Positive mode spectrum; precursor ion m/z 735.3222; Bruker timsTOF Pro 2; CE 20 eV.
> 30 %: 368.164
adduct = [2M+H]+
formula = C17H25N3O4S
